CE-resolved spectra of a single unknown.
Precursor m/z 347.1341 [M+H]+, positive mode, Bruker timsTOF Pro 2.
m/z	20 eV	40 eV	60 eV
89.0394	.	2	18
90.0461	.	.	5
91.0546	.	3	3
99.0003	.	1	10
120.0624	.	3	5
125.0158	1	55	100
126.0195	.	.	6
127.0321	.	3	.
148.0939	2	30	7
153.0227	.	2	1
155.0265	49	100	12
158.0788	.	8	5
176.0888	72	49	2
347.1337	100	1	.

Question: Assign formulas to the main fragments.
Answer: 176.0888 C8H12F2NO+, 148.0939 C7H12F2N+
Question: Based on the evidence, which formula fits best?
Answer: C16H21ClF2N2O2
Question: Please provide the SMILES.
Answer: COc1cc(Cl)ccc1CNC(=O)C1CCN(CC(F)F)CC1
Question: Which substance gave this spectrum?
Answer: N-[(4-chloro-2-methoxyphenyl)methyl]-1-(2,2-difluoroethyl)piperidine-4-carboxamide
